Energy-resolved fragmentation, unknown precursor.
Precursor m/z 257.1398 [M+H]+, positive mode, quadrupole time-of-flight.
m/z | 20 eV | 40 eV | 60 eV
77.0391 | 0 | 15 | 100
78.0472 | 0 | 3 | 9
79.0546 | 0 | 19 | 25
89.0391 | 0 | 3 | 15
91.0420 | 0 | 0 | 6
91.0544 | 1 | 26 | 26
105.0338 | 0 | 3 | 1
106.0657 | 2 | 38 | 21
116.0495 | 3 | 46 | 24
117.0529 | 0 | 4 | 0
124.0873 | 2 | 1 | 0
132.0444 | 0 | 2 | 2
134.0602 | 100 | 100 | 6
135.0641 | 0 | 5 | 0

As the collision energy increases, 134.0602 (C8H8NO+) gives way to 77.0391 (C6H5+) as the dominant ion.
1. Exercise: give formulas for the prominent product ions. 134.0602 C8H8NO+; 116.0495 C8H6N+; 106.0657 C7H8N+; 91.0544 C7H7+; 89.0391 C7H5+; 79.0546 C6H7+; 77.0391 C6H5+
2. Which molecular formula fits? C14H16N4O
3. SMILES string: CNc1ccccc1C(=O)N1CCCc2n[nH]cc21
4. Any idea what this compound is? N-methyl-2-{2H,4H,5H,6H,7H-pyrazolo[4,3-b]pyridine-4-carbonyl}aniline
